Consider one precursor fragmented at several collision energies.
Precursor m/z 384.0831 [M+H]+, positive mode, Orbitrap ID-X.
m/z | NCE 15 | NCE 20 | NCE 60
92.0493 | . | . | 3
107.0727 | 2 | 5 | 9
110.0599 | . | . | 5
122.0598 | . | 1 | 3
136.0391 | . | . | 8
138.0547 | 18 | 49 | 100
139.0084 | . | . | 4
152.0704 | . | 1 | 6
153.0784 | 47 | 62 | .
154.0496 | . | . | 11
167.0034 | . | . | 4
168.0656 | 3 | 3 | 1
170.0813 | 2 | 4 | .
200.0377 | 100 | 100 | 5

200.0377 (C8H10NO3S+) rules the low-energy spectrum, and 138.0547 (C7H8NO2+) rules the high-energy one.
1. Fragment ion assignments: 200.0377 C8H10NO3S+, 153.0784 C8H11NO2+, 138.0547 C7H8NO2+
2. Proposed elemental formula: C16H15F2N3O4S
3. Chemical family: Sulfinylbenzimidazoles
4. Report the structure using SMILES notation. COc1ccnc(C[S+]([O-])c2nc3ccc(OC(F)F)cc3[nH]2)c1OC
5. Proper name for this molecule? pantoprazole
